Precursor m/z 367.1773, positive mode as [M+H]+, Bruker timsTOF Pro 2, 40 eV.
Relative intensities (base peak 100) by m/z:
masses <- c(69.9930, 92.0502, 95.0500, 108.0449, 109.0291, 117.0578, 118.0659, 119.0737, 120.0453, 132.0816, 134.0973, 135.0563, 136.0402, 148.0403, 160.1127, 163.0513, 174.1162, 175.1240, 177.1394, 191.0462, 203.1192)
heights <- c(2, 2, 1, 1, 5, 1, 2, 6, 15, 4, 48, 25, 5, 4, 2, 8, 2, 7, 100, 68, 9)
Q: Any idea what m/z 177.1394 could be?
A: C11H17N2+
Q: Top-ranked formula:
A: C20H22N4O3
Q: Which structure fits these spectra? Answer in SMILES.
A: Cc1ccccc1N1CCN(C(=O)Nc2cc(-c3ccoc3C)on2)CC1
